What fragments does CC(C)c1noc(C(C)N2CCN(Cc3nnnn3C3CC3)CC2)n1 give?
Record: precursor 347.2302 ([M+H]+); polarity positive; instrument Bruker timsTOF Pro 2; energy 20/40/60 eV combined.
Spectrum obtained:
82.0662 9, 97.0774 5, 98.0851 12, 109.0769 3, 125.1083 50, 152.1192 9, 168.1138 4, 195.1249 2, 235.1672 100, 237.1719 37
CCS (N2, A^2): 185.8
